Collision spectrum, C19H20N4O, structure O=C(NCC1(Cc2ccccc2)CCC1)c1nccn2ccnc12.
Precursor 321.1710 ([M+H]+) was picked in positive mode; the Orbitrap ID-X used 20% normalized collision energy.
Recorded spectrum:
321.1706	100% <C19H21N4O+>
163.0612	57% <C7H7N4O+>
91.0541	4% <C7H7+>
120.0556	4% <C6H6N3+>
145.0507	3% <C7H5N4+>
